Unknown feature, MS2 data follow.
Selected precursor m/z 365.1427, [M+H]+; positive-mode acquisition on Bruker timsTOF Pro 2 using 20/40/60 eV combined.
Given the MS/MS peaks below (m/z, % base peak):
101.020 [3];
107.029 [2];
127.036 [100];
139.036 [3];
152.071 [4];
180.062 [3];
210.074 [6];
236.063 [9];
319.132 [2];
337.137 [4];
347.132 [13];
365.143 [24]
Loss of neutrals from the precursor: H2O (water) to 347.132. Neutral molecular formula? C17H18F2N4O3. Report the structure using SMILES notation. Cc1c(C(=O)N2CCCC(C(=O)O)C2)nnn1Cc1ccc(F)cc1F.
